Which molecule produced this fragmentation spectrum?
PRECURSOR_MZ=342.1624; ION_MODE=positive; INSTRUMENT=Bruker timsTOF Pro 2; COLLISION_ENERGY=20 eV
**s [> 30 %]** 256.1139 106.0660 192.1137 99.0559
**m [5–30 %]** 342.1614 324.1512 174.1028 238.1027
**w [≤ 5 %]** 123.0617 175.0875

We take [M+H]+, so the intact neutral weighs 342.1624 - 1.0073 = 341.1551 Da.
formula_candidates=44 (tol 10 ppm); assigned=C19H20FN3O2; error=+3.4 ppm; rdbe=11
Fragment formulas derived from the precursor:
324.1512 C19H19FN3O+, loss of water (H2O)
256.1139 C16H15FNO+, loss of C3H6N2O
238.1027 C16H13FN+, loss of C3H8N2O2
174.1028 C10H12N3+, loss of C9H9FO2
99.0559 C4H7N2O+, loss of C15H14FNO
Candidate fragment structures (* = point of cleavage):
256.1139 *Cc1ccccc1NC(=O)CCc1cccc(F)c1
99.0559 *CN1CCNC1=O
Taken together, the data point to 3-(3-fluorophenyl)-N-{2-[(2-oxoimidazolidin-1-yl)methyl]phenyl}propanamide (C19H20FN3O2; O=C(CCc1cccc(F)c1)Nc1ccccc1CN1CCNC1=O).
